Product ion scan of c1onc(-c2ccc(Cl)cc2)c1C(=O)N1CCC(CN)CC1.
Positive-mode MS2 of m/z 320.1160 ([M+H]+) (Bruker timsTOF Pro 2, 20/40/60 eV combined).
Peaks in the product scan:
74.016[2] <C6H2+>,75.024[2] <C6H3+>,96.082[4] <C6H10N+>,98.097[100] <C6H12N+>,111.001[26] <C6H4Cl+>,114.035[3] <C8H4N+>,115.041[2] <C8H5N+>,115.124[5] <C6H15N2+>
123.000[15],141.103[3] <C7H13N2O+>,150.011[46] <C8H5ClN+>,178.006[82] <C9H5ClNO+>,206.000[47] <C10H5ClNO2+>,208.017[3] <C10H7ClNO2+>,303.090[28] <C16H16ClN2O2+>,320.117[76] <C16H19ClN3O2+>
Ion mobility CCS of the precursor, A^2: 171.6
